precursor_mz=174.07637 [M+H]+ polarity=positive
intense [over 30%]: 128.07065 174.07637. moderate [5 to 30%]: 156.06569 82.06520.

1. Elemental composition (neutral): C7H11NO4
2. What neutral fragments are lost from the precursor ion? H2O (water) to 156.06569, CH2O2 (formic acid (or H2O + CO)) to 128.07065
3. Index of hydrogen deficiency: 3
4. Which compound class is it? Carboxylic acids and derivatives / Amino acids, peptides, and analogues
5. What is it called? trans-ACPD
6. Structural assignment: NC1(C(=O)O)CCC(C(=O)O)C1
7. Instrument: Orbitrap ID-X
8. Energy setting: NCE 20%
